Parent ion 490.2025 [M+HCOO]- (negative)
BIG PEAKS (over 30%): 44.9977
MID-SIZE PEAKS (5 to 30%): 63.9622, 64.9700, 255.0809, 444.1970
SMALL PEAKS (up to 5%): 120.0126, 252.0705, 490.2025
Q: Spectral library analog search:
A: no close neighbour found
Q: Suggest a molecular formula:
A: C23H31N3O4S
Q: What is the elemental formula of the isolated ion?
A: C24H32N3O6S-
Q: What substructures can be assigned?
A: amide; methoxy; aniline nitrogen; sulfonamide; benzene ring; piperazine
Q: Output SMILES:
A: c1ccccc1CCCC(=O)NCCS(=O)(=O)N1CCN(c2ccccc2OC)CC1
Q: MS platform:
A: Orbitrap ID-X
Q: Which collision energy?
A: stepped or merged NCE 15/20/60
